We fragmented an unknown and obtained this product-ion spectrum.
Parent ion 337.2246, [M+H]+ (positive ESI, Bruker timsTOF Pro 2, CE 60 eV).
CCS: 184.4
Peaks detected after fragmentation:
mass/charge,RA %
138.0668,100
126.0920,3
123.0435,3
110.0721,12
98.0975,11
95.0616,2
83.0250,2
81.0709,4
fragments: 138.0668 C6H8N3O+, 126.0920 C7H12NO+, 110.0721 C5H8N3+, 98.0975 C6H12N+, 81.0709 C6H9+
formula: C17H28N4O3
rdbe: 6
groups: ester, urea, piperidine, pyrazole
name: tert-butyl 1-[(1,3-dimethyl-1H-pyrazol-5-yl)carbamoyl]-6-methylpiperidine-3-carboxylate
smiles: C(=O)(Nc1cc(C)nn1C)N1CC(C(=O)OC(C)(C)C)CCC1C
